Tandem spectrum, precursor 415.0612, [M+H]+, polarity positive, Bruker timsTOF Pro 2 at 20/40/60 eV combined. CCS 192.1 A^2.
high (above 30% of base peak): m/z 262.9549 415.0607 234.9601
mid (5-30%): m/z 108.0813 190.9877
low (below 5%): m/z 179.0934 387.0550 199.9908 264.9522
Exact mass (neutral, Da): 414.0529. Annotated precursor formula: C17H15ClF3N4OS+. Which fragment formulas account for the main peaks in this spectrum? 262.9549 C10H3ClF3OS+, 234.9601 C9H3ClF3S+, 179.0934 C8H11N4O+. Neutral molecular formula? C17H14ClF3N4OS. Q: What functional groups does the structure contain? amide, benzene ring, piperidine, thiophene, trifluoromethyl, aryl chloride. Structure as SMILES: O=C(c1sc2cc(C(F)(F)F)ccc2c1Cl)N1CCCC(c2c[nH]nn2)C1.
